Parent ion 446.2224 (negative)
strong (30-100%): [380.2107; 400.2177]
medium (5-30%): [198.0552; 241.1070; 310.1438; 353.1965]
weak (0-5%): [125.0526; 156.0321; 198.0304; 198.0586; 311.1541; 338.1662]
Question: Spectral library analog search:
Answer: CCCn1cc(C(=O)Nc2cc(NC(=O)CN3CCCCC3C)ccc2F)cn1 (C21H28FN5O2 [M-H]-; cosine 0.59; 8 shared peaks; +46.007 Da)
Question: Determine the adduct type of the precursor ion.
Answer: [M+HCOO]-
Question: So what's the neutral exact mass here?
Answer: 401.2227
Question: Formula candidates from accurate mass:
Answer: C22H32N3O2P (+2.5 ppm), C13H30ClF2N9O (+3.0 ppm), C17H34ClF2N3O3 (-3.7 ppm), C21H28FN5O2 (+3.7 ppm), C18H32ClF4N3 (+5.3 ppm); 60 CHNOPSFCl formulas within 10 ppm
Question: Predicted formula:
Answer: C21H28FN5O2
Question: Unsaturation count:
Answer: 10
Question: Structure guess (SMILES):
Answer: CC1CCCCN1CC(=O)Nc1ccc(F)c(NC(=O)c2cnn(C(C)C)c2)c1
Question: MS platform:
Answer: Bruker timsTOF Pro 2
Question: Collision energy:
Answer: stepped 20/40/60 eV
Question: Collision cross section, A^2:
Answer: 212.5
